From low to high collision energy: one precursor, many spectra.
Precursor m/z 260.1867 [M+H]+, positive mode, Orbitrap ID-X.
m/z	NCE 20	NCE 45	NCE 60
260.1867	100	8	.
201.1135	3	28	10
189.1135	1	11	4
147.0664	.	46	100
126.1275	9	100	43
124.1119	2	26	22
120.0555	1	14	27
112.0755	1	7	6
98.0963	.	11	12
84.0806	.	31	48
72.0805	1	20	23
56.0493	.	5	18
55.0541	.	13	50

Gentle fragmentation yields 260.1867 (C14H22N5+) as the main ion, while stronger fragmentation makes 147.0664 (C7H7N4+) the main ion.
Which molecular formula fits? C14H21N5
Canonical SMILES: C1CC(CNc2nccc3[nH]cnc23)CN1CCC
Best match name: N-[(1-propylpyrrolidin-3-yl)methyl]-3H-imidazo[4,5-c]pyridin-4-amine
